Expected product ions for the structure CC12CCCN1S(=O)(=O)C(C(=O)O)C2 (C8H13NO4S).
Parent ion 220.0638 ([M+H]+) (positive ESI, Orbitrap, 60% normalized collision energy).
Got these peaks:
> 30 %: 84.0804 [C5H10N+] 67.0539 [C5H7+]
5–30 %: 133.0103 110.0961 [C7H12N+] 96.0804 [C6H10N+] 95.0852 [C7H11+] 95.0488 [C6H7O+] 93.0696 [C7H9+] 91.0539 [C7H7+] 89.0382 82.0647 [C5H8N+] 55.0540 [C4H7+] 42.0337 [C2H4N+]
≤ 5 %: 134.0182 94.0648 [C6H8N+] 81.0695 [C6H9+] 79.0539 [C6H7+] 68.0492 [C4H6N+] 55.0178 [C3H3O+]
